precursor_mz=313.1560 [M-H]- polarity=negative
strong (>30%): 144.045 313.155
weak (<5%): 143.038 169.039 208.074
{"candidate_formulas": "C18H22N2O3 (+0.7 ppm), C11H19FN8O2 (+5.7 ppm), C18H25ClF2 (+6.3 ppm), C9H27N6O2PS (-6.7 ppm), C13H28FO5P (-8.2 ppm); 37 CHNOPSFCl formulas within 10 ppm", "formula": "C18H22N2O3", "smiles": "N(CC1(OC)CCCCC1)C(=O)c1c[nH]c(=O)c2ccccc12", "instrument": "Bruker timsTOF Pro 2", "collision_energy": "stepped 20/40/60 eV", "ccs": "188.6"}
